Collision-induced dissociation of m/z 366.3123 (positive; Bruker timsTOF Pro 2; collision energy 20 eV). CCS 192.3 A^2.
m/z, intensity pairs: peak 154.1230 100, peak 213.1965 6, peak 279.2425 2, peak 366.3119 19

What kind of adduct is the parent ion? [M+H]+. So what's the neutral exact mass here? 365.3042. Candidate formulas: C14H39N9S (+0.3 ppm), C18H40FN3O3 (-0.9 ppm), C21H39N3O2 (+2.2 ppm), C16H40ClN7 (+4.5 ppm), C19H38F3N3 (+8.9 ppm); 9 CHNOPSFCl formulas within 10 ppm. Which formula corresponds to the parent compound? C21H39N3O2. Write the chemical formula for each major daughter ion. 213.1965 C12H25N2O+, 154.1230 C9H16NO+. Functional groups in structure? amide, tertiary amine, piperidine, morpholine. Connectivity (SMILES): CC1CC(C)CN(CC(C)NC(=O)CC2(N3CCOCC3)CCCC2)C1. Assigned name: N-[1-(3,5-dimethylpiperidin-1-yl)propan-2-yl]-2-[1-(morpholin-4-yl)cyclopentyl]acetamide.
